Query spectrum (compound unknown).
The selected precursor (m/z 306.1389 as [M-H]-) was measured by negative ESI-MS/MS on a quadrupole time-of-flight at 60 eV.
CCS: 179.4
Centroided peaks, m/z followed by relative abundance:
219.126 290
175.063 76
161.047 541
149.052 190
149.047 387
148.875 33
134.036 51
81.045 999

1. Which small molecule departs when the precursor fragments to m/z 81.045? C10H15N3OS
2. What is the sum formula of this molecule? C14H21N5OS
3. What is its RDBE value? 7
4. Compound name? N-(5-ethyl-1,3,4-thiadiazol-2-yl)-5-methyl-1-(pentan-3-yl)-1H-pyrazole-3-carboxamide
5. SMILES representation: CCc1nnc(NC(=O)c2cc(C)n(C(CC)CC)n2)s1
